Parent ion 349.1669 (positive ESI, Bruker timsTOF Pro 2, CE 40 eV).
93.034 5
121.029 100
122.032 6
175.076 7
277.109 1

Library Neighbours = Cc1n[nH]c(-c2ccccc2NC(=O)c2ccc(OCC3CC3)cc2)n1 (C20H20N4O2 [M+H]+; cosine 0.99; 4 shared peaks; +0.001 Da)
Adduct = [M+H]+
Candidate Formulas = C20H20N4O2 (+2.9 ppm), C17H30ClO3P (-7.1 ppm), C14H25ClN4O4 (+9.2 ppm); 60 CHNOPSFCl formulas within 10 ppm
Formula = C20H20N4O2
Smiles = Cn1cnnc1-c1ccccc1NC(=O)c1ccc(OCC2CC2)cc1
